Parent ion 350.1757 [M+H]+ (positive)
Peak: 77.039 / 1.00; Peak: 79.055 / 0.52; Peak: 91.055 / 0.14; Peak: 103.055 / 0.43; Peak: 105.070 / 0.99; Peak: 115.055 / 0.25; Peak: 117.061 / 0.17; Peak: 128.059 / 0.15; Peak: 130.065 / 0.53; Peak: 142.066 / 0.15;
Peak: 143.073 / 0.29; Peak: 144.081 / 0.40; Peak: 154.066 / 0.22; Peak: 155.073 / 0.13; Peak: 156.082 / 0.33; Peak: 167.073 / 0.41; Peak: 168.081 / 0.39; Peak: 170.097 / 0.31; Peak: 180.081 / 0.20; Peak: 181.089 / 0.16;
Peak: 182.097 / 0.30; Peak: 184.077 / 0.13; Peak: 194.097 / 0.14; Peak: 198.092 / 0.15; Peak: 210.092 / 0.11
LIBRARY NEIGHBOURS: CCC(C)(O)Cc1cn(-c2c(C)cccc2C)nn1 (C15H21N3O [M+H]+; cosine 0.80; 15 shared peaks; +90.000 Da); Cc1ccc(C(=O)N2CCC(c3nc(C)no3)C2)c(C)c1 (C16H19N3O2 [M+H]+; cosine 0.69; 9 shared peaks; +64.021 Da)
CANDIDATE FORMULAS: C22H23NO3 (+1.8 ppm), C16H28ClNO5 (+8.1 ppm), C9H23ClF3N9 (-9.4 ppm); 45 CHNOPSFCl formulas within 10 ppm
FORMULA: C22H23NO3
DIAGNOSTIC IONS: 77.039 = phenyl
SMILES: C1N(C(=O)C2(Oc3ccccc3)CC2)c2ccccc2C12CCOCC2
NAME: 1-(1-phenoxycyclopropanecarbonyl)-1,2-dihydrospiro[indole-3,4'-oxane]
INSTRUMENT: Bruker timsTOF Pro 2
COLLISION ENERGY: 60 eV
CCS: 181.3
